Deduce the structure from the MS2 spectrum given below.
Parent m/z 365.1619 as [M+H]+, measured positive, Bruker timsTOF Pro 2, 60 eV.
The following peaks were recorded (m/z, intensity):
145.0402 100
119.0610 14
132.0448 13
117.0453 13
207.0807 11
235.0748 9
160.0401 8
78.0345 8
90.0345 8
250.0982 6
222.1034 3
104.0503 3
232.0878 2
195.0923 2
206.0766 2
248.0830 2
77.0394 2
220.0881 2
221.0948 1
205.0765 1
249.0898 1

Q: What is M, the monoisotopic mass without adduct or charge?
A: 364.1535
Q: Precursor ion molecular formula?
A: C20H21N4O3+
Q: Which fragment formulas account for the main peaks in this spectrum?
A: 250.0982 C15H12N3O+, 160.0401 C9H6NO2+, 145.0402 C8H5N2O+, 132.0448 C8H6NO+, 119.0610 C7H7N2+, 117.0453 C7H5N2+, 78.0345 C5H4N+
Q: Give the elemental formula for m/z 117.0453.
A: C7H5N2+
Q: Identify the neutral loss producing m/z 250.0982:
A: C5H9NO2
Q: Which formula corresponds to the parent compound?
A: C20H20N4O3
Q: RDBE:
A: 13
Q: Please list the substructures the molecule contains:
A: amide; benzene ring; pyridine; morpholine; imidazole
Q: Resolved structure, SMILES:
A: Cc1ccc(NC(=O)c2cnc3ccccn23)cc1C(=O)N1CCOCC1
Q: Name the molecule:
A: N-[4-methyl-3-(morpholine-4-carbonyl)phenyl]imidazo[1,2-a]pyridine-3-carboxamide
